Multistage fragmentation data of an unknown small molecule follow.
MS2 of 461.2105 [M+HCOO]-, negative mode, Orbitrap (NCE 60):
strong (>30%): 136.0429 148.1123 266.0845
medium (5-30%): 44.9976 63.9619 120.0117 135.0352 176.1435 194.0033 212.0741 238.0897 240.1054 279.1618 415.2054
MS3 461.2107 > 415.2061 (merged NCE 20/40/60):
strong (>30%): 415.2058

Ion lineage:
C24H33N2O5S- -(CH2O2)-> C23H31N2O3S-
1. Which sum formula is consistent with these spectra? C23H32N2O3S
2. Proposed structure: N(C(=O)CCc1ccc(S(=O)(=O)NC(C)(C)C)cc1)c1c(CC)cccc1CC
